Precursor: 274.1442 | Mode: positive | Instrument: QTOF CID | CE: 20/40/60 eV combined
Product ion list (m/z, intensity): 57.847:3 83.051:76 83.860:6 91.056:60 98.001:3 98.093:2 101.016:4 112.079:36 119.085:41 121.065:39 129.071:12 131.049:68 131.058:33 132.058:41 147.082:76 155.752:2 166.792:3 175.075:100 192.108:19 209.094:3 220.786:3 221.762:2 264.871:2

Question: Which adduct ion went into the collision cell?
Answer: [M+H-H2O]+
Question: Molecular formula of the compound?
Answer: C16H21NO4
Question: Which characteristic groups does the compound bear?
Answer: carboxylic acid, amide, methoxy, benzene ring
Question: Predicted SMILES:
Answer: COc1ccccc1CC(CNC(=O)C1CC1C)C(=O)O
Question: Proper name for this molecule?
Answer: 2-[(2-methoxyphenyl)methyl]-3-[(2-methylcyclopropyl)formamido]propanoic acid
